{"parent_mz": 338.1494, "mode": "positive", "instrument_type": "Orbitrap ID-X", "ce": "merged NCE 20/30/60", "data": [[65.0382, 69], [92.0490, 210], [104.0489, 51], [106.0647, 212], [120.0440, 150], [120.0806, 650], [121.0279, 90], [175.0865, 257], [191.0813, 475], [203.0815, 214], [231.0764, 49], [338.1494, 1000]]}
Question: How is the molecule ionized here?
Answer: [M+H]+
Question: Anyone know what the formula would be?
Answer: C19H19N3O3
Question: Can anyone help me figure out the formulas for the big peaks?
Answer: 191.0813 C10H11N2O2+, 175.0865 C10H11N2O+, 120.0806 C8H10N+
Question: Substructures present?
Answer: amide; benzene ring
Question: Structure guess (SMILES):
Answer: CCc1nnc(-c2cccc(OCC(=O)Nc3ccccc3C)c2)o1
